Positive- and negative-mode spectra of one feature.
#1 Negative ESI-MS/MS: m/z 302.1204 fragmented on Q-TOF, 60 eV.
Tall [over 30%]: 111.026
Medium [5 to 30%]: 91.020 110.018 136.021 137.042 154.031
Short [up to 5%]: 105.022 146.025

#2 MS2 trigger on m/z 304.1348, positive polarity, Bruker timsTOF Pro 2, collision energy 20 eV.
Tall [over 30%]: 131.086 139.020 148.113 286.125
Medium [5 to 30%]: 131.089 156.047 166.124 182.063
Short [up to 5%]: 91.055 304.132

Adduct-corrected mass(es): 303.1277 from 302.1204 as [M-H]-; 303.1275 from 304.1348 as [M+H]+.
{"formula": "C17H18FNO3", "fragments": "from the [M-H]- precursor, 154.031 C7H5FNO2-, 136.021 C7H3FNO-, 111.026 C6H4FO-, 110.018 C6H3FO-", "smiles": "CC(NC(=O)c1ccc(O)cc1F)C(O)Cc1ccccc1"}
